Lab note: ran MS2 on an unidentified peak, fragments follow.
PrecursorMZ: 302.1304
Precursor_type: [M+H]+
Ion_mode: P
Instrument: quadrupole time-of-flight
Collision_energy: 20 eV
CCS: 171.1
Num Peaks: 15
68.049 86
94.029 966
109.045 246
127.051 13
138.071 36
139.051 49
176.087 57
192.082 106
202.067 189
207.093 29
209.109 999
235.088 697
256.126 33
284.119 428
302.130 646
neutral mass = 301.1227
precursor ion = C16H17FN3O2+
fragments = 235.088 C12H12FN2O2+; 209.109 C11H14FN2O+; 94.029 C5H4NO+
diagnostic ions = 109.045 = fluorobenzyl
formula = C16H16FN3O2
rdbe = 10
groups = amide; lactam; benzene ring; aryl fluoride
smiles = C(=O)(NC1CCN(Cc2ccc(F)cc2)C1=O)c1ccc[nH]1
